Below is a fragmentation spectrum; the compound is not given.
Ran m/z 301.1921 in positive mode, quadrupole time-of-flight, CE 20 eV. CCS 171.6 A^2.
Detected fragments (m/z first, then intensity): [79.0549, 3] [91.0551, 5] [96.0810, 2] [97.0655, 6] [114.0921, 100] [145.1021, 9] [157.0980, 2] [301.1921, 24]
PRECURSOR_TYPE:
[M+H]+
Give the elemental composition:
C18H24N2O2
Inferred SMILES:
O=C(NC1CC2CCC1O2)NC(c1ccccc1)C1CCC1
